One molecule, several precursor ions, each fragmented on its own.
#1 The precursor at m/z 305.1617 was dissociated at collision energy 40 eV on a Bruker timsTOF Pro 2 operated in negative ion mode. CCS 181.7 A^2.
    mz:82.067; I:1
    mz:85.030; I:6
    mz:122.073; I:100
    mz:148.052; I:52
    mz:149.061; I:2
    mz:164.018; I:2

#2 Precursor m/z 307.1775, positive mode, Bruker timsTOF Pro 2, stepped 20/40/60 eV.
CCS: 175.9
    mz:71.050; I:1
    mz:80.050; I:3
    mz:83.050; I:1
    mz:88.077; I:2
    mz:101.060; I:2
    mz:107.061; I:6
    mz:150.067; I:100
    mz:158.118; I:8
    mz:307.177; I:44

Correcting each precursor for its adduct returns 306.1690 from 305.1617 as [M-H]-; 306.1702 from 307.1775 as [M+H]+.
- What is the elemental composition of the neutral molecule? C15H22N4O3
- MS2 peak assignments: from the [M-H]- precursor, 148.052 C7H6N3O-, 122.073 C6H8N3-, 85.030 C4H5O2-
- Predicted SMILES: Cc1cc(NC(=O)N2CC(C)OC3(CCOC3)C2)nnc1C
- What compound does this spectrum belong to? N-(5,6-dimethylpyridazin-3-yl)-7-methyl-2,6-dioxa-9-azaspiro[4.5]decane-9-carboxamide
